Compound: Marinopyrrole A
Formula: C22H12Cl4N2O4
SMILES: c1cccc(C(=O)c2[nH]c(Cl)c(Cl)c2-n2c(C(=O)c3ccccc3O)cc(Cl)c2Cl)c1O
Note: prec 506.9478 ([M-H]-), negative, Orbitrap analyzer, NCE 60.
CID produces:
93.0345	9	C6H5O-
133.9570	9	C4H2Cl2N-
194.9520	7
266.9048	100	C8H3Cl4N2-
271.9668	8
286.9775	18
307.9431	50
314.9725	6	C15H5Cl2N2O2-
350.9486	10
368.9145	7	C15H5Cl4N2O-
